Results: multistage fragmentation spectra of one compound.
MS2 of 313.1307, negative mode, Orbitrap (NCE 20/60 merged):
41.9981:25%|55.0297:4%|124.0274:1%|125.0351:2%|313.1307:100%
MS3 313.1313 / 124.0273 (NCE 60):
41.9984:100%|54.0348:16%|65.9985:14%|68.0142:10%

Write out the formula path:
C16H17N4O3-, minus C11H13N2O gives C5H4N2O2-
Which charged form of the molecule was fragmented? [M-H]-. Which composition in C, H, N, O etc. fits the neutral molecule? C16H18N4O3. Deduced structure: C1C(N)C(c2ccccc2)CN1C(=O)c1c[nH]c(=O)n(C)c1=O.
